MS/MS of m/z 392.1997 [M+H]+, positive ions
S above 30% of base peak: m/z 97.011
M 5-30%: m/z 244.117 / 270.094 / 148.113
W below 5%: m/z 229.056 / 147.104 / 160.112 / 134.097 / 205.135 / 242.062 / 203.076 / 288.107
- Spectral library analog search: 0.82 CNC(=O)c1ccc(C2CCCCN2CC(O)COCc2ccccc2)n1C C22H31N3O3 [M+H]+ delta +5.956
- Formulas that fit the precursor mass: C20H29N3O3S (-1.4 ppm), C12H31ClFN7O2S (-2.1 ppm), C28H25NO (-3.0 ppm), C20H29F4NS (-8.3 ppm); 78 CHNOPSFCl formulas within 10 ppm
- Assigned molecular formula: C20H29N3O3S
- Name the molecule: 5-(1-{2-hydroxy-3-[(thiophen-2-yl)methoxy]propyl}piperidin-2-yl)-N,1-dimethyl-1H-pyrrole-2-carboxamide
- SMILES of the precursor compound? CNC(=O)c1ccc(C2CCCCN2CC(O)COCc2cccs2)n1C
- MS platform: Bruker timsTOF Pro 2
- Energy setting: 40 eV
- CCS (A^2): 191.8
